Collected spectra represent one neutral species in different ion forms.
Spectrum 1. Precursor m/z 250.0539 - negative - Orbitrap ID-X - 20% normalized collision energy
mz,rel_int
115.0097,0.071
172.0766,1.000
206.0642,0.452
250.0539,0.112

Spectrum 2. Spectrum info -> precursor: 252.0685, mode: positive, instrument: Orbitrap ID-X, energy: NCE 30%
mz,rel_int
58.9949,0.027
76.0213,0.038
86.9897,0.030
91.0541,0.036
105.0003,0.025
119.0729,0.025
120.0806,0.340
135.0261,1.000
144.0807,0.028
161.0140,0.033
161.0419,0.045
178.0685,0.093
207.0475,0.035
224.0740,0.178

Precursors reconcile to 251.0612 from 250.0539 as [M-H]-; 251.0612 from 252.0685 as [M+H]+.
Formula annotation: C12H13NO3S. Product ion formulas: from the [M-H]- precursor, 206.0642 C11H12NOS-; 172.0766 C11H10NO-; 115.0097 C4H5NOS-. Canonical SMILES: OC(=O)C1CSC(Cc2ccccc2)C(=O)N1. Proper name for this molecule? 6-benzyl-5-oxothiomorpholine-3-carboxylic acid.
